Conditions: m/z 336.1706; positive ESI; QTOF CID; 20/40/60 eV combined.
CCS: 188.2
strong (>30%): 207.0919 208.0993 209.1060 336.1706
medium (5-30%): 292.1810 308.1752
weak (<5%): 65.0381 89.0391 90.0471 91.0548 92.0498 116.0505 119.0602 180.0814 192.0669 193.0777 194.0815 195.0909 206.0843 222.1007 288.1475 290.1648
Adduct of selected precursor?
[M+H]+
Formula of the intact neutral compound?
C20H21N3O2
Translate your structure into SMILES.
C1CCC(C(=O)O)N(Cc2ccc(-n3cnc4ccccc43)cc2)C1
